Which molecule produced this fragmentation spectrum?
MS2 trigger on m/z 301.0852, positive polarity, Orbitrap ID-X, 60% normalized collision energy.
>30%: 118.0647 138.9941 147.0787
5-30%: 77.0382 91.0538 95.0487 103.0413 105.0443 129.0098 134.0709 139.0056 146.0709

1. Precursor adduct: [M+H]+
2. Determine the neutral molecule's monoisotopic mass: 300.0778
3. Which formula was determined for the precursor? C15H14ClN4O+
4. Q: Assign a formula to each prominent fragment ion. 147.0787 C8H9N3+; 146.0709 C8H8N3+; 138.9941 C7H4ClO+; 134.0709 C7H8N3+; 118.0647 C8H8N+; 103.0413 C7H5N+; 91.0538 C7H7+; 77.0382 C6H5+
5. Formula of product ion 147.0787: C8H9N3+
6. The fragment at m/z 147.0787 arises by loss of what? C7H5ClNO
7. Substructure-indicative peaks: 91.0538 = benzyl/tropylium, 77.0382 = phenyl
8. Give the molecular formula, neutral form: C15H13ClN4O
9. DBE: 11
10. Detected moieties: amide; benzene ring; aryl chloride
11. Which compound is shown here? 3-CHLORO-N-[(1-METHYL-1H-1,2,3-BENZOTRIAZOL-5-YL)METHYL]BENZAMIDE
12. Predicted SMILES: Cn1nnc2cc(CNC(=O)c3cccc(Cl)c3)ccc21
